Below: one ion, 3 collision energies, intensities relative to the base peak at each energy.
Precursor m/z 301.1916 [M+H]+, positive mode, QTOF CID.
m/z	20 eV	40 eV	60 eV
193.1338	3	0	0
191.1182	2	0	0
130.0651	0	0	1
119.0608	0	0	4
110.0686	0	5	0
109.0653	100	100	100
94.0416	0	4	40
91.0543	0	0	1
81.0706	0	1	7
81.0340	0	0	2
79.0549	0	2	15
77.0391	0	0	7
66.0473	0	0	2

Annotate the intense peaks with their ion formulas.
109.0653 C7H9O+; 94.0416 C6H6O+; 79.0549 C6H7+
Anyone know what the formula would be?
C18H24N2O2
Translate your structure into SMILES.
CCc1ccc(CNc2ccccc2N2CCC(O)CC2)o1
Which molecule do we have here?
1-(2-{[(5-ethylfuran-2-yl)methyl]amino}phenyl)piperidin-4-ol
